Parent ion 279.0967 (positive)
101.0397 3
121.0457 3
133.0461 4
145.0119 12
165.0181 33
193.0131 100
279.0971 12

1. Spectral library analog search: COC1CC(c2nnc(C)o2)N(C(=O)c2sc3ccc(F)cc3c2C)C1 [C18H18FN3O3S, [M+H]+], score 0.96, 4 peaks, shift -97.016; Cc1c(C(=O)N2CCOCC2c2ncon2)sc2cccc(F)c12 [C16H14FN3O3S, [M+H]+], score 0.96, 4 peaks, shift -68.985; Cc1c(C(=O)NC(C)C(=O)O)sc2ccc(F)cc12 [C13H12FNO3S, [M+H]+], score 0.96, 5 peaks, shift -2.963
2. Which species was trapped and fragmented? [M+H]+
3. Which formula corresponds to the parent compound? C14H15FN2OS
4. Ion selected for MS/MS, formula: C14H16FN2OS+
5. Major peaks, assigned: 193.0131 C10H6FOS+, 165.0181 C9H6FS+
6. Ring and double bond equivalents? 8
7. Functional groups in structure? amide; primary amine; benzene ring; pyrrolidine; thiophene; aryl fluoride
8. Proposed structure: s1c(C(=O)N2CCC(N)C2)c(C)c2c(F)cccc12
9. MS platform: Bruker timsTOF Pro 2
10. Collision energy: stepped 20/40/60 eV
11. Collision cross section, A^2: 160.2
